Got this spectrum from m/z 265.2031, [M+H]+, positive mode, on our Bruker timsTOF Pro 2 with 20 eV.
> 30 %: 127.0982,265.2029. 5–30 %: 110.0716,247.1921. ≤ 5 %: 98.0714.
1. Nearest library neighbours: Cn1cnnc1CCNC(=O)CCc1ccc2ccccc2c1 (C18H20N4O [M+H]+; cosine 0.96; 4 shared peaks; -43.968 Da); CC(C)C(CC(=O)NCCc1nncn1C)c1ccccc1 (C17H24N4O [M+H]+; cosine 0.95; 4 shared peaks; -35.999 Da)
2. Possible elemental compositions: C14H24N4O (+3.1 ppm), C13H29ClN2O (-3.9 ppm), C7H21FN10 (+8.9 ppm); 7 CHNOPSFCl formulas within 10 ppm
3. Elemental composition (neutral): C14H24N4O
4. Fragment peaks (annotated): 247.1921 C14H23N4+; 127.0982 C5H11N4+; 110.0716 C5H8N3+; 98.0714 C4H8N3+
5. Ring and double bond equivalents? 5
6. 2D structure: Cn1cnnc1CCNC(=O)CCC1CCCCC1
